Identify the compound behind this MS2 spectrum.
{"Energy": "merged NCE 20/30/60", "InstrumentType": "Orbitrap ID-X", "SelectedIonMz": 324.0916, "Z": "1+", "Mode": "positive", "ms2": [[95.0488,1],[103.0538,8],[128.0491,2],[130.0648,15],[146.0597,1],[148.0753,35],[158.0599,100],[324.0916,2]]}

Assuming [M+H]+, what neutral mass results? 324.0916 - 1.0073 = 323.0843 Da.
My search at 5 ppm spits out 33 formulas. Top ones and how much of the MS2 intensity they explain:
C17H19Cl2NO -0.1 ppm, 100%
C16H13N5OS +0.8 ppm, 100%
C13H11F2N5O3 +4.1 ppm, 100%
C15H17NO5S +4.9 ppm, 100%
Both C16H13N5OS and C17H19Cl2NO account for the product ions equally. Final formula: C16H13N5OS (+0.8 ppm, RDBE 13).
Assign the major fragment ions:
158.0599 C10H8NO+, loss of C6H6N4S
130.0648 C9H8N+, loss of C7H6N4OS
Fragment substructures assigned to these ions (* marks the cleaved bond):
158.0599 *C(=O)c1cccc2c1ccn2C
130.0648 *c1cccc2c1ccn2C
Note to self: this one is c1(-c2[nH]ncc2NC(=O)c2cccc3c2ccn3C)nccs1, C16H13N5OS.
Alternative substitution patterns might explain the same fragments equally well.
